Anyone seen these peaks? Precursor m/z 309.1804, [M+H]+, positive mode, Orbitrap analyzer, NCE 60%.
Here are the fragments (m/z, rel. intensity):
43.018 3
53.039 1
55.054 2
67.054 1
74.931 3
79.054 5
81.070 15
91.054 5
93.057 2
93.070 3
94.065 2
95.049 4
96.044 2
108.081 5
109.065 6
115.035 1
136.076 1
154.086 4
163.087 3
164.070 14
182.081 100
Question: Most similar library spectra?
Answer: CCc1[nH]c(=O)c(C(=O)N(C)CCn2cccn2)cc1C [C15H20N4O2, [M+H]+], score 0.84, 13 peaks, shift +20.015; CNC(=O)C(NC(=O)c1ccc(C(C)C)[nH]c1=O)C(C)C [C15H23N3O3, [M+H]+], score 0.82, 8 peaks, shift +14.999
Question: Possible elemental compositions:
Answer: C16H24N2O4 (-1.6 ppm), C9H21FN8O3 (+3.4 ppm), C9H24N8O2S (-3.8 ppm), C16H27ClF2O (+4.1 ppm); 10 CHNOPSFCl formulas within 5 ppm
Question: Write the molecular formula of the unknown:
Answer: C16H24N2O4
Question: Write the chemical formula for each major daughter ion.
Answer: 164.070 C9H10NO2+; 154.086 C8H12NO2+; 109.065 C7H9O+; 108.081 C7H10N+; 95.049 C6H7O+; 91.054 C7H7+; 81.070 C6H9+; 79.054 C6H7+
Question: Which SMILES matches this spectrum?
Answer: O=c1[nH]c(CC)c(C)cc1C(=O)NC1(CCO)CCOCC1
